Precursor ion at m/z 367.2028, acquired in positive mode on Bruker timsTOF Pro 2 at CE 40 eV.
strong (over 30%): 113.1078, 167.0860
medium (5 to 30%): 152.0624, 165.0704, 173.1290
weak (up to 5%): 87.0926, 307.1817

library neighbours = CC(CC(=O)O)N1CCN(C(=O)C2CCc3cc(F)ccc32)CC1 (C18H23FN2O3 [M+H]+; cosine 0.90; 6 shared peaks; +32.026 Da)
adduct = [M+H]+
neutral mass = 366.1943
formula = C22H26N2O3
precursor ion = C22H27N2O3+
smiles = C(C(=O)O)C(C)N1CCN(C(=O)C(c2ccccc2)c2ccccc2)CC1
